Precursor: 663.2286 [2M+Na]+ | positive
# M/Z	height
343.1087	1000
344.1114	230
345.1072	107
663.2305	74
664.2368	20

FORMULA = C16H20N2O3S
FRAGMENTS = 343.1087 C16H20N2NaO3S+
INSTRUMENT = Bruker timsTOF Pro 2
COLLISION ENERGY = 20 eV
CCS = 248.5
